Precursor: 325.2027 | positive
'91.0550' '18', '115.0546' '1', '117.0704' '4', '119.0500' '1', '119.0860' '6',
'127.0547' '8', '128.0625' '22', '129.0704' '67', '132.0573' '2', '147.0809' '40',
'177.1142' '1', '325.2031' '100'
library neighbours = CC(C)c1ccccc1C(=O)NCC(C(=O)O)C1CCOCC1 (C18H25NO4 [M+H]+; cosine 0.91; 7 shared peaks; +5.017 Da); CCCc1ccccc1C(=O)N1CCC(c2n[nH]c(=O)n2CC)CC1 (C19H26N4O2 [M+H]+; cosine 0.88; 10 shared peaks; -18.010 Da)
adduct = [M+H]+
formula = C19H24N4O
fragments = 147.0809 C10H11O+; 129.0704 C10H9+; 128.0625 C10H8+
smiles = CCCc1ccccc1C(=O)N1CCn2c(CC3CC3)nnc2C1
instrument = Bruker timsTOF Pro 2
collision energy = 20/40/60 eV combined
ccs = 181.7
